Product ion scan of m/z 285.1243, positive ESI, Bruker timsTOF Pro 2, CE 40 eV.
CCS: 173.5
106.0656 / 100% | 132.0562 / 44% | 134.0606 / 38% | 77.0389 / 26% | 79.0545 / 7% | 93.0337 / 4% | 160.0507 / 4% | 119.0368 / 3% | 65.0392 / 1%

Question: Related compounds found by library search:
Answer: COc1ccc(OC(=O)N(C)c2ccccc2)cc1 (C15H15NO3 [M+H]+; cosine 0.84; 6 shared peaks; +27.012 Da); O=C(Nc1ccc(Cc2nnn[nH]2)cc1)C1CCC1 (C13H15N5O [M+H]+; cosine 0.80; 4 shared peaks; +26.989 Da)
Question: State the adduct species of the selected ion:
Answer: [M+H]+
Question: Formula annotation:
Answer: C16H16N2O3
Question: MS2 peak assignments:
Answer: 134.0606 C8H8NO+, 106.0656 C7H8N+, 93.0337 C6H5O+, 79.0545 C6H7+, 77.0389 C6H5+
Question: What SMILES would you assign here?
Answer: CC(=O)Nc1ccc(OC(=O)N(C)c2ccccc2)cc1
